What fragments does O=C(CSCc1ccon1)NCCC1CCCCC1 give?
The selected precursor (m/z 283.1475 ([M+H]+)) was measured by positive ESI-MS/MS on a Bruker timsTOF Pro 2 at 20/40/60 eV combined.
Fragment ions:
73.0107 (2, C3H5S+), 82.0290 (4, C4H4NO+), 99.0139 (10, C4H5NS+), 100.0217 (7, C4H6NS+), 101.0058 (5, C4H5OS+), 111.1172 (4, C8H15+), 128.0168 (100, C5H6NOS+), 128.1438 (19, C8H18N+), 156.0117 (64, C6H6NO2S+), 265.1375 (6, C14H21N2OS+), 283.1482 (62, C14H23N2O2S+)
